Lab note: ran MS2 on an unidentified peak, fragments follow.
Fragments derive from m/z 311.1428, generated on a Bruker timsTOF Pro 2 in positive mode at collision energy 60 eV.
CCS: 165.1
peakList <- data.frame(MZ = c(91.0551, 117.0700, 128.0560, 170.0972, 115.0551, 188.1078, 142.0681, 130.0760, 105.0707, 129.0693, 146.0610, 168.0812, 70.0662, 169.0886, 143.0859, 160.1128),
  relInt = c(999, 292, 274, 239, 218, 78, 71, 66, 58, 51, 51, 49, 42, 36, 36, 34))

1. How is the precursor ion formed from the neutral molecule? [M+H]+
2. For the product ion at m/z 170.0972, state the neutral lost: C3H11NO3S
3. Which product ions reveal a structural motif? 91.0551 = benzyl/tropylium, 70.0662 = pyrrolinium (proline/pyrrolidine immonium)
4. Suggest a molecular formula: C15H22N2O3S
5. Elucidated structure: CS(=O)(=O)CCNC(=O)N1CCCC1Cc1ccccc1
